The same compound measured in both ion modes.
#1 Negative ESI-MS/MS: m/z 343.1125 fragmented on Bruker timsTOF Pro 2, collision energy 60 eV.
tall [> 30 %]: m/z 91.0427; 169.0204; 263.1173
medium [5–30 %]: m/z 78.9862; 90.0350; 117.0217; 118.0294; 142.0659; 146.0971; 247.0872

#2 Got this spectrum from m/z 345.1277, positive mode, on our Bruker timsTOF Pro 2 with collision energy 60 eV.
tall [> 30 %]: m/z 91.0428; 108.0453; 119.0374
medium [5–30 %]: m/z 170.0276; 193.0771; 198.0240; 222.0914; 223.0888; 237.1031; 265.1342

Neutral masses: 344.1198 from 343.1125 as [M-H]-, 344.1204 from 345.1277 as [M+H]+.
{"formula": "C18H20N2O3S", "fragments": "from the [M+H]+ precursor, 265.1342 C17H17N2O+; 237.1031 C15H13N2O+; 193.0771 C13H9N2+; 119.0374 C7H5NO+; 91.0428 C6H5N+", "smiles": "CC1CCN(C(=O)c2cccc(NS(C)(=O)=O)c2)c2ccccc21"}
